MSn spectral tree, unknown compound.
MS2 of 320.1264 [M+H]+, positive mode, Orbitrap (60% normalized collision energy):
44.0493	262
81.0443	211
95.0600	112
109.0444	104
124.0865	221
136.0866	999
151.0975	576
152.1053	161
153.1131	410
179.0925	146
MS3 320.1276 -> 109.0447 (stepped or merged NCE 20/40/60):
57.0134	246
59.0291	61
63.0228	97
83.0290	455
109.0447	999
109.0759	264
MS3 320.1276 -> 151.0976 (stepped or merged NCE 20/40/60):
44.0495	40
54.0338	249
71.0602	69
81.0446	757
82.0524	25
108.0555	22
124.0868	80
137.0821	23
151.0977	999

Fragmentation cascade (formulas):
C15H19ClN5O+ -(C8H8ClNO)-> C7H11N4+
1. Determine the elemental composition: C15H18ClN5O
2. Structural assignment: Cc1ccc(NC(=O)NCc2ccnc(N(C)C)n2)cc1Cl
